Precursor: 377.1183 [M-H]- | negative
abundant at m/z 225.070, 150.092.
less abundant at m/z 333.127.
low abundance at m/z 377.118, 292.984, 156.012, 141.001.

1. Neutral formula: C18H22N2O5S
2. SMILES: CC1=C(C(=O)N2CCN(S(=O)(=O)c3ccc(C(=O)O)cc3)CC2)CCC1
3. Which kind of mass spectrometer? Orbitrap ID-X
4. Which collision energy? NCE 30%
